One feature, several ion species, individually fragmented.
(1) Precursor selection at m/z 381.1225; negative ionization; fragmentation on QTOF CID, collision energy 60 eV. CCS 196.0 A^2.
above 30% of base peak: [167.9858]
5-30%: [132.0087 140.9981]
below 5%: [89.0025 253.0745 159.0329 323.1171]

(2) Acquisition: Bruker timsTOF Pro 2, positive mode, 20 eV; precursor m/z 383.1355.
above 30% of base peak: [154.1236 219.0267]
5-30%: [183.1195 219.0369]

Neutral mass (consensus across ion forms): 382.1298 from 381.1225 as [M-H]-; 382.1282 from 383.1355 as [M+H]+
formula: C18H23ClN2O5
fragments: from the [M+H]+ precursor, 154.1236 C9H16NO+
smiles: CCCC(=O)N1CCCCC1C(=O)Nc1ccc(OCC(=O)O)c(Cl)c1
